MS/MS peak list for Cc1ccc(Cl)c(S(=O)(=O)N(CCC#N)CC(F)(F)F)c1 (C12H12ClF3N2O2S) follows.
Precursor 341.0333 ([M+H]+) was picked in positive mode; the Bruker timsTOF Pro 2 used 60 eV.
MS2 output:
x = 125.016; int = 1000
x = 89.039; int = 511; annotation = C7H5+
x = 90.047; int = 347; annotation = C7H6+
x = 99.000; int = 248
x = 72.983; int = 24
